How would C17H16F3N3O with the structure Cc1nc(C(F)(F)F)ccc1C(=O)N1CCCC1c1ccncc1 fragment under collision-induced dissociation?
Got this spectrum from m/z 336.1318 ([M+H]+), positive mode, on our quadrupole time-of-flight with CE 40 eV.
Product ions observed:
Intense [above 30% of base peak]:
336.1319,188.0321,160.0373,80.0495
Moderate [5-30%]:
308.0999,190.0465,148.0988,147.0920,142.0462,94.0649
CCS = 183.5
